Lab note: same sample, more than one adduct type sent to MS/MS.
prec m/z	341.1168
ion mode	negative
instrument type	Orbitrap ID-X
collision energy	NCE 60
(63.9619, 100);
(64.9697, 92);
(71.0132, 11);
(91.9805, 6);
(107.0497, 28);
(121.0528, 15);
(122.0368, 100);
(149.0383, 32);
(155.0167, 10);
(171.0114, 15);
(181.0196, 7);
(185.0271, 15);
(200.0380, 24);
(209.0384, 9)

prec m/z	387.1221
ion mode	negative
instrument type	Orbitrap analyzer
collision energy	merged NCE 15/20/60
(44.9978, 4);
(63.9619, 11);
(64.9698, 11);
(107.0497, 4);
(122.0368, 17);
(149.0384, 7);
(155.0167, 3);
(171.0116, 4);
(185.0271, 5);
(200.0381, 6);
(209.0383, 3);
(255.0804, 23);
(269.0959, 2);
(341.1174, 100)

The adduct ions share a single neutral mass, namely 342.1241 from 341.1168 as [M-H]-; 342.1239 from 387.1221 as [M+HCOO]-.
What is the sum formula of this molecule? C15H22N2O5S. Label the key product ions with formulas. from the [M+HCOO]- precursor, 341.1174 C15H21N2O5S-, 255.0804 C11H15N2O3S-, 149.0384 C4H9N2O2S-, 64.9698 HO2S-, 63.9619 O2S-. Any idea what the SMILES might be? COc1ccc(C)cc1S(=O)(=O)N1CCN(CCC(=O)O)CC1.
